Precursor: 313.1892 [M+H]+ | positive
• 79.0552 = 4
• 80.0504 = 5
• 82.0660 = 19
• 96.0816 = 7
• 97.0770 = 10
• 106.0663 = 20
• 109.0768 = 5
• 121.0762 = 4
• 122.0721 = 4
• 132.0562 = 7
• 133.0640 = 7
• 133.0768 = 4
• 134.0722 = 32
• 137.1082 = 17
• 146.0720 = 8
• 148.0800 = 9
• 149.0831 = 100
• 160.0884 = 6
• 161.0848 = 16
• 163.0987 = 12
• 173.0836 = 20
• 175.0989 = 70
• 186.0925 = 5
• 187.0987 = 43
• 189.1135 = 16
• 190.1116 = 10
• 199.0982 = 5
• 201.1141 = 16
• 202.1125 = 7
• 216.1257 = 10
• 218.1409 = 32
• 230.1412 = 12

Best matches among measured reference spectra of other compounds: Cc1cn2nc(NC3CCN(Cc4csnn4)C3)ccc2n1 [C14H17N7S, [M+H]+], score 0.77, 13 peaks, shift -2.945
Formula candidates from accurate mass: C15H20N8 (+2.7 ppm), C11H28N4O4S (-3.9 ppm), C19H24N2O2 (-5.9 ppm), C16H25FN2O3 (-9.6 ppm); 23 CHNOPSFCl formulas within 10 ppm
Which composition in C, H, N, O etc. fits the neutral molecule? C15H20N8
Enter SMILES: Cc1cn2nc(NC3CCN(Cc4cnnn4C)C3)ccc2n1
MS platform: Bruker timsTOF Pro 2
Which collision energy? 40 eV
Collision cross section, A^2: 170.3
